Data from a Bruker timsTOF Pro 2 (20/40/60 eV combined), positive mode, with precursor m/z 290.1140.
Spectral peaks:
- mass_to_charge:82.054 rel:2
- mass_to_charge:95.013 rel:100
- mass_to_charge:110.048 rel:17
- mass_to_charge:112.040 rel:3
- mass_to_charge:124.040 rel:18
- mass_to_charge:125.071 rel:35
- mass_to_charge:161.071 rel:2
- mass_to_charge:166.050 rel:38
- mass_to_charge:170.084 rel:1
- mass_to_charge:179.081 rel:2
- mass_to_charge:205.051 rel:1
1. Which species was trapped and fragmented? [M+H]+
2. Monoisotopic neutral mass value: 289.1063
3. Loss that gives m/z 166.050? C6H8N2O
4. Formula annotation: C14H15N3O4
5. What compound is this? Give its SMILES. COc1ncccc1NC(=O)CCNC(=O)c1ccoc1
